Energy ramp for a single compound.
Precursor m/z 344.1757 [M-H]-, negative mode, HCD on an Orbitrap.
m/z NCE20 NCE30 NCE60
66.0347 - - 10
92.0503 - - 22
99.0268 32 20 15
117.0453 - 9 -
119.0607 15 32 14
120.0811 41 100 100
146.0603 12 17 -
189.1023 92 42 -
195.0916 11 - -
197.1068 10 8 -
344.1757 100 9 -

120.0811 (C8H10N-) becomes the base peak at high energy, while 344.1757 (C22H22N3O-) holds that role at low energy.
1. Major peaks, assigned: 197.1068 C13H13N2-; 195.0916 C13H11N2-; 189.1023 C11H13N2O-; 146.0603 C9H8NO-; 120.0811 C8H10N-; 119.0607 C7H7N2-; 92.0503 C6H6N-
2. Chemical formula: C22H23N3O
3. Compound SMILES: Cc1ccc(NC(=O)N2CCn3cccc3C2c2ccccc2)cc1C
